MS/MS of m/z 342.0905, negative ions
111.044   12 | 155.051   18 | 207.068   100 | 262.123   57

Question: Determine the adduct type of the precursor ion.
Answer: [M-H]-
Question: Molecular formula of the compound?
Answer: C19H18ClNO3
Question: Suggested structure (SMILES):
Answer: O=C(NC(CC1CC1)C(=O)O)c1cc(-c2ccccc2)ccc1Cl
Question: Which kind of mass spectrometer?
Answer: Bruker timsTOF Pro 2
Question: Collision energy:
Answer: 40 eV
Question: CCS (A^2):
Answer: 188.8
